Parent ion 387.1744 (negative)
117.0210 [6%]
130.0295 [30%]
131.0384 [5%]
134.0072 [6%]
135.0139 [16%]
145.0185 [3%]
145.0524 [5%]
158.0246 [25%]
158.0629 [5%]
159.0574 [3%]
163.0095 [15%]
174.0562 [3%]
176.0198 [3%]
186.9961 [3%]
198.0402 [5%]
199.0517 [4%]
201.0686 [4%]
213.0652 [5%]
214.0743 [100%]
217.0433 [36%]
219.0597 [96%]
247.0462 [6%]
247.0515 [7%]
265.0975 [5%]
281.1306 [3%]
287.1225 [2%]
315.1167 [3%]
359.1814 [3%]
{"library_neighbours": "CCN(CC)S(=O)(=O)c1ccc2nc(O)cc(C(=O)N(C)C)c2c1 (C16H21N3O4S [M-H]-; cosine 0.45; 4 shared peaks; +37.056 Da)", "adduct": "[M-H]-", "candidate_formulas": "C16H35Cl2N2O2P (+0.9 ppm), C21H28N2O3S (-1.0 ppm), C15H33ClN2O5S (+4.7 ppm), C16H25F5N2O3 (+8.1 ppm); 96 CHNOPSFCl formulas within 10 ppm", "formula": "C21H28N2O3S", "precursor_ion": "C21H27N2O3S-", "fragments": "219.0597 C11H11N2OS-; 217.0433 C11H9N2OS-; 214.0743 C12H10N2O2-; 163.0095 C8H5NOS-; 158.0246 C9H4NO2-; 134.0072 C7H4NS-; 130.0295 C8H4NO-; 117.0210 C7H3NO-", "smiles": "CCOC1CC(N(C)C(=O)c2ccc3c(c2)NC(=O)CS3)C12CCCCC2", "instrument": "Bruker timsTOF Pro 2", "collision_energy": "60 eV", "ccs": "204.7"}
